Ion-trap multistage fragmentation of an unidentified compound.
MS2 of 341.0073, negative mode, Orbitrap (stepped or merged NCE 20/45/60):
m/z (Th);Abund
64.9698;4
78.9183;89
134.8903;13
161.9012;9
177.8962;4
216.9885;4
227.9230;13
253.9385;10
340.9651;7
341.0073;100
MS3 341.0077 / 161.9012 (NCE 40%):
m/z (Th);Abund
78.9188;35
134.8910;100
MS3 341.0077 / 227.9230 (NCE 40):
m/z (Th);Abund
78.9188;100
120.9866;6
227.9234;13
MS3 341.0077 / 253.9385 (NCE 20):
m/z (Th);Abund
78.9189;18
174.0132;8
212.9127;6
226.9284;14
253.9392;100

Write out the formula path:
C12H14BrN4OS-, minus C6H11NO gives C6H3BrN3S-
C12H14BrN4OS-, minus C4H9NO gives C8H5BrN3S-
{"adduct": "[M-H]-", "formula": "C12H15BrN4OS", "smiles": "Brc1cc2ncnc(NCCN3CCOCC3)c2s1"}
